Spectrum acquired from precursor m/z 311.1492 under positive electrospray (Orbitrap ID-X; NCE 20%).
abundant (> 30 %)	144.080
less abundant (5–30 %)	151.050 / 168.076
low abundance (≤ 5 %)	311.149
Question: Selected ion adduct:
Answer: [M+H]+
Question: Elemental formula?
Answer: C17H18N4O2
Question: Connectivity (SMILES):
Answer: Cc1cc2cc(CNC(=O)c3cnn4c3OCCC4)ccc2[nH]1
